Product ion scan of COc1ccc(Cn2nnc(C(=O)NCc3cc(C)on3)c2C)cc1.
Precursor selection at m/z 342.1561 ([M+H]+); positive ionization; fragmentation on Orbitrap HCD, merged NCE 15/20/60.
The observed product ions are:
tall (over 30%):
121.064 [C8H9O+]
medium (5 to 30%):
91.054 [C7H7+], 95.049 [C6H7O+]
short (up to 5%):
78.046 [C6H6+]
